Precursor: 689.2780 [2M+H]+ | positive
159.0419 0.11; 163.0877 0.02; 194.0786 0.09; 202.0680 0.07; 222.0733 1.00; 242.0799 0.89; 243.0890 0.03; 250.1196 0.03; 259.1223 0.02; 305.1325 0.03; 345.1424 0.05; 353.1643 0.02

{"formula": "C16H19F3N2O3", "precursor_ion": "C32H39F6N4O6+", "fragments": "345.1424 C16H20F3N2O3+; 159.0419 C8H6F3+", "smiles": "CC(C)(O)C(=O)NC1CC(=O)N(Cc2ccccc2C(F)(F)F)C1", "instrument": "Bruker timsTOF Pro 2", "collision_energy": "60 eV", "ccs": "252.6"}
